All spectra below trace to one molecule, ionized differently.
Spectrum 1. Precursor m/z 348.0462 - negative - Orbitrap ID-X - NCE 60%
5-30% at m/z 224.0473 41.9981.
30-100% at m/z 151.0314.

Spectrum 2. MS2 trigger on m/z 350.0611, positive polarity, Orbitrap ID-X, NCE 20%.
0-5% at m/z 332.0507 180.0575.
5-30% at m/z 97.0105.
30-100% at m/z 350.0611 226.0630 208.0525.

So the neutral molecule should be 349.0535 from 348.0462 as [M-H]-, 349.0538 from 350.0611 as [M+H]+.
Assigned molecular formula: C17H16ClNO3S. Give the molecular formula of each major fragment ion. from the [M+H]+ precursor, 332.0507 C17H15ClNO2S+, 226.0630 C11H13ClNO2+, 208.0525 C11H11ClNO+, 97.0105 C5H5S+. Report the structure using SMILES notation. O=C(O)C1CN(C(=O)Cc2ccsc2)CC1c1ccc(Cl)cc1.
